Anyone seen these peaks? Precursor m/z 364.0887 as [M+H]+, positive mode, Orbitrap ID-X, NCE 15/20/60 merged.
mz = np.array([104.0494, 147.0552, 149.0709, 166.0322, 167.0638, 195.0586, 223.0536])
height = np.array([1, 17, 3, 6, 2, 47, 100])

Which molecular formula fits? C17H18ClN3O2S. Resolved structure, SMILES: Cc1c(Cl)cccc1NC(=O)CSc1nc(=O)[nH]c2c1CCCC2.
